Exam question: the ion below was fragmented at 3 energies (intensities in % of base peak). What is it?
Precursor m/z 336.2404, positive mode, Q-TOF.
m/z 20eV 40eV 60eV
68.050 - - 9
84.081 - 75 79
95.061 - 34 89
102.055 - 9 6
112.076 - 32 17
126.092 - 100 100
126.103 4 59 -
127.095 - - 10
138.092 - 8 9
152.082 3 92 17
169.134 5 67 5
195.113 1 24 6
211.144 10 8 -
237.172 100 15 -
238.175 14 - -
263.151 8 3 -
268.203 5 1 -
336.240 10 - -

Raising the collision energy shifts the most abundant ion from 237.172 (C12H21N4O+) to 126.092 (C7H12NO+).
adduct: [M+H]+
formula: C17H29N5O2
smiles: CC(C)CNC(=O)N1CCCC(C(=O)N(C)CCn2cccn2)C1
